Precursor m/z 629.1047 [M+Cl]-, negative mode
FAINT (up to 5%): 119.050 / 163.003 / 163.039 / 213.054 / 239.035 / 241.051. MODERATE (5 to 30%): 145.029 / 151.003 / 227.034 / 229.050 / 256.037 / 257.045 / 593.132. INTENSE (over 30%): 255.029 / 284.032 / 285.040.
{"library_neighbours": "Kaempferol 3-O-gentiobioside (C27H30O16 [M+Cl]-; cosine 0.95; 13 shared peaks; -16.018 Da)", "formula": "C30H26O13", "fragments": "285.040 C15H9O6-; 284.032 C15H8O6-; 255.029 C14H7O5-; 227.034 C13H7O4-; 145.029 C9H5O2-", "class": "Flavonoid glycosides", "np_class": "Shikimates and Phenylpropanoids > Flavonoids", "name": "Tiliroside", "smiles": "C(=CC(=O)OCC1OC(Oc2c(-c3ccc(O)cc3)oc3cc(O)cc(O)c3c2=O)C(O)C(O)C1O)c1ccc(O)cc1", "instrument": "Orbitrap ID-X", "collision_energy": "NCE 15/20/60 merged"}
